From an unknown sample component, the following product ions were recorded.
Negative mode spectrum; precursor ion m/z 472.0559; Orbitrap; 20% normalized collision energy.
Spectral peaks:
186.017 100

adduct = [M-H]-
formula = C20H13F6N3O2S
class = Benzoic acids and derivatives
smiles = CC(C#N)(COc1cc(C#N)ccc1C(F)(F)F)NC(=O)c1ccc(SC(F)(F)F)cc1
name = Monepantel
